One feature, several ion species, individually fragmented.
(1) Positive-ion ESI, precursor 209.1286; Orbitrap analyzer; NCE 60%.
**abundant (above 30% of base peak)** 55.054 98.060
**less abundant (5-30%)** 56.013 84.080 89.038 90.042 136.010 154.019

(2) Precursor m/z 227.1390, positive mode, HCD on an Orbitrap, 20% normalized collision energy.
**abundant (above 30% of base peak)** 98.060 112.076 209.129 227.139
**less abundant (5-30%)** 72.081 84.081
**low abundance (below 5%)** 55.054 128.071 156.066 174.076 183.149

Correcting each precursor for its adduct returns 226.1319 from 209.1286 as [M+H-H2O]+; 226.1317 from 227.1390 as [M+H]+.
Formula: C11H18N2O3
Fragments: from the [M+H-H2O]+ precursor, 98.060 C5H8NO+; 84.080 C5H10N+; 56.013 C2H2NO+; 55.054 C4H7+
Smiles: O=C(O)C1CCCN(C(=O)N2CCCC2)C1
